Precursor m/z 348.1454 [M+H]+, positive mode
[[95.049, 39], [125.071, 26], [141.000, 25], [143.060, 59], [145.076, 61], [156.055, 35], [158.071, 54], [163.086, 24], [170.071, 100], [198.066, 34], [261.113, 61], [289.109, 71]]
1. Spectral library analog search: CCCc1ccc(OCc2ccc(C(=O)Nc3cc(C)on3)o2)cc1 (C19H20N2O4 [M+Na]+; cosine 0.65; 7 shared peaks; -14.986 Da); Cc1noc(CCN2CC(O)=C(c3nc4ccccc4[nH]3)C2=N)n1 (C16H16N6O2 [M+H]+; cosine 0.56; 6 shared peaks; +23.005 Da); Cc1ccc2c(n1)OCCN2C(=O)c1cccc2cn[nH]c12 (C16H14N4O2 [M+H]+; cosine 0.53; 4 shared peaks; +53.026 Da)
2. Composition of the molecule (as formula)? C19H17N5O2
3. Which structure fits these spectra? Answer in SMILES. CNC(=O)c1cccc(N2CC(O)=C(c3nc4ccccc4[nH]3)C2=N)c1
4. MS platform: Orbitrap ID-X
5. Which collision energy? NCE 60
